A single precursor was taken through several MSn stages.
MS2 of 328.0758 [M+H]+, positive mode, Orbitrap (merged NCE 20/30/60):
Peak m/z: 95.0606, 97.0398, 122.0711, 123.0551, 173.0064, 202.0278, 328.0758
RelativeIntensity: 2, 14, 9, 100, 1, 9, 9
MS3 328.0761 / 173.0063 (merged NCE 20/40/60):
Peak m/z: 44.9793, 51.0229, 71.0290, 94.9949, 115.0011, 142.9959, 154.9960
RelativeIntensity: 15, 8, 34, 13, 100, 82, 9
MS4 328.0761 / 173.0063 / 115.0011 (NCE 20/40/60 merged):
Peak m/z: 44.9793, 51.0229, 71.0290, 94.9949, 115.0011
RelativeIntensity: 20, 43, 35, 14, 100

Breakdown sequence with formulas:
C13H15FN3O4S+, minus C6H9N3O2 gives C7H6FO2S+, minus C2H2O2 gives C5H4FS+
1. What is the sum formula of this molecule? C13H14FN3O4S
2. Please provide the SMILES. COc1ccc(F)cc1S(=O)(=O)NCCn1ncccc1=O
